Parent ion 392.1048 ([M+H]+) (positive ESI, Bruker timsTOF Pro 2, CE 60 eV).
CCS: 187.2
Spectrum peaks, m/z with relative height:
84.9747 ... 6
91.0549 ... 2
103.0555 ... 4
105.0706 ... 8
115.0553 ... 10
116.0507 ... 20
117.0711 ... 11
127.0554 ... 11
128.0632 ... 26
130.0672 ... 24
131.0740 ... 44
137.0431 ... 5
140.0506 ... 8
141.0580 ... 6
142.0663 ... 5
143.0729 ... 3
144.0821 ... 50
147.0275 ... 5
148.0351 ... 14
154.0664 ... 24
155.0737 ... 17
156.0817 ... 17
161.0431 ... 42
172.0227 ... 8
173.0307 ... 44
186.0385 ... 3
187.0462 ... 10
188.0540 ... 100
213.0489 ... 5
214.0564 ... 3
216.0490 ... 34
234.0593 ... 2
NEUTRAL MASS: 391.0966
PRECURSOR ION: C19H17F3N3OS+
FRAGMENTS: 216.0490 C12H10NOS+, 187.0462 C8H6F3N2+, 173.0307 C7H4F3N2+
FORMULA: C19H16F3N3OS
RDBE: 12
GROUPS: amide, benzene ring, pyridine, thiazole, trifluoromethyl
SMILES: Cc1ccc(-c2nc(C(=O)N(CC(F)(F)F)c3ccccn3)cs2)c(C)c1
